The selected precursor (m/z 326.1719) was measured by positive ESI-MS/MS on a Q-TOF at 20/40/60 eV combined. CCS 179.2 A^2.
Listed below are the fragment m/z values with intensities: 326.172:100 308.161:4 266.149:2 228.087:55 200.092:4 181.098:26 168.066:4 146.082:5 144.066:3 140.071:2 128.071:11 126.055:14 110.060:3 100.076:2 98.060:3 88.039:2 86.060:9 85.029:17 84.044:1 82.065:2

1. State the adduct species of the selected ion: [M+H]+
2. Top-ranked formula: C15H23N3O5
3. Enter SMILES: CC(C)(C)c1noc(CCC(=O)N2CCOC(CC(=O)O)C2)n1
4. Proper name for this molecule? 2-{4-[3-(3-tert-butyl-1,2,4-oxadiazol-5-yl)propanoyl]morpholin-2-yl}acetic acid
